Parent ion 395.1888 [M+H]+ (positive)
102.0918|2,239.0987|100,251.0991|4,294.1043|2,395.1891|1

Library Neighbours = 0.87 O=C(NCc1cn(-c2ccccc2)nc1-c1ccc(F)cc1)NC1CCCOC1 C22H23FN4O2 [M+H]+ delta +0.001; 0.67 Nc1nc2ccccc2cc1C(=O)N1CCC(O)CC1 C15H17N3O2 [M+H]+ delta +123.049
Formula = C22H23FN4O2
Fragments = 251.0991 C16H12FN2+; 239.0987 C15H12FN2+
Groups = alcohol; urea; benzene ring; pyrazole; aryl fluoride
Smiles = O=C(NCc1cn(-c2ccccc2)nc1-c1ccc(F)cc1)NC1(CO)CCC1
Instrument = Bruker timsTOF Pro 2
Collision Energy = 20 eV
Ccs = 195.3
